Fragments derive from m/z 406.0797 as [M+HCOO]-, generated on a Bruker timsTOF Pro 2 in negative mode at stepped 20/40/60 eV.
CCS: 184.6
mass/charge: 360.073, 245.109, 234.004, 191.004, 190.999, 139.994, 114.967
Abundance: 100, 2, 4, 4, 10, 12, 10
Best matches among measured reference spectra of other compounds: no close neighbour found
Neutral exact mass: 361.0796
Elemental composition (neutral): C15H17F2NO5S
Major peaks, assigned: 360.073 C15H16F2NO5S-, 139.994 C6H4O2S-, 114.967 CHF2O2S-
Predicted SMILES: COC(=O)C1CCCC1NC(=O)c1ccc(S(=O)(=O)C(F)F)cc1
